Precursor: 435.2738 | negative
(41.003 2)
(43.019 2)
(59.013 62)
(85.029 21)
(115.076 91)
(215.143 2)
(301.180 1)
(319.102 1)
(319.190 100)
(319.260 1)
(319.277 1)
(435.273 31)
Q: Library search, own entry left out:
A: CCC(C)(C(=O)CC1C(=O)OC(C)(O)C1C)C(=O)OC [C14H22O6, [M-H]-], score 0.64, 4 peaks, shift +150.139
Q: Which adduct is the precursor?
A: [M-H]-
Q: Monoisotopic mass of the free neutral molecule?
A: 436.2825
Q: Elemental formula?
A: C25H40O6
Q: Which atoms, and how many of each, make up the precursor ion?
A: C25H39O6-
Q: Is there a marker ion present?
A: 59.013 = acetate or sugar cross-ring ion
Q: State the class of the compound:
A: Hydroxy acids and derivatives / Medium-chain hydroxy acids and derivatives
Q: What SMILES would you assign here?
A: CCC(C)(C)C(=O)OC1CC(C)C=C2C=CC(C)C(CCC(O)CC(O)CC(=O)O)C21
Q: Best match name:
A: Simvastatin acid
Q: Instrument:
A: Orbitrap ID-X
Q: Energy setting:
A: NCE 20/30/60 merged
